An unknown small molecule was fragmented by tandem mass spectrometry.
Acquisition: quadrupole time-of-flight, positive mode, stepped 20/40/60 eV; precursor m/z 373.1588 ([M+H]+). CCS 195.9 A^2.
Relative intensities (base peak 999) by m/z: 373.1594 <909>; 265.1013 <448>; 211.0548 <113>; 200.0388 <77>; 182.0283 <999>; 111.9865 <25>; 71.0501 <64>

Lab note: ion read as [M+H]+, so M = 373.1588 - 1.0073 = 372.1515 Da.
Mass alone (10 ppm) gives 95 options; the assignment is C20H24N2O3S, error +2.0 ppm, RDBE 10.
Interpretation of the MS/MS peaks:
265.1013 C13H17N2O2S+, loss of C7H8O
182.0283 C8H8NO2S+, loss of C12H17NO
71.0501 C4H7O+, loss of C16H18N2O2S
Putative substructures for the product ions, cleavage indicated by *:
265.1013 *C1CCN(C(=O)c2csc(C3CCCO3)n2)CC1
182.0283 *C(=O)c1csc(C2CCCO2)n1
71.0501 *C1CCCO1
Taken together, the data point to O1CCCC1c1nc(C(=O)N2CCC(Oc3ccc(C)cc3)CC2)cs1 (C20H24N2O3S).
